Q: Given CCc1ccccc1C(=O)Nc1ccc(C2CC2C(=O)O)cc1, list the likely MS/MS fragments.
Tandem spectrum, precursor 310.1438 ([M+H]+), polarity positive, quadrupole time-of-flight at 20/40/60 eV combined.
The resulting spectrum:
ms2 <- data.frame(mz = c(133.0651, 310.1447, 105.0704, 79.0549, 77.0393, 103.0548, 115.0547, 91.0547, 292.1340, 204.0664, 176.0713),
  intensity = c(100, 56, 35, 15, 13, 12, 9, 6, 3, 3, 3),
  ion = c("C9H9O+", "C19H20NO3+", "C8H9+", "C6H7+", "C6H5+", "C8H7+", "C9H7+", "C7H7+", "C19H18NO2+", "C11H10NO3+", "C10H10NO2+"))
